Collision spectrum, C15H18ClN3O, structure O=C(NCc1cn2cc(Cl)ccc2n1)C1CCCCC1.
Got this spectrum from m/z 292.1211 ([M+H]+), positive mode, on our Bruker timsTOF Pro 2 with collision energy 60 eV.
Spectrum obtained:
STRONG, >30%: [139.0061,165.0218 [C8H6ClN2+]]
MEDIUM, 5-30%: [83.0856 [C6H11+],103.0298,111.9949]
Ion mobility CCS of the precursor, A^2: 171.6
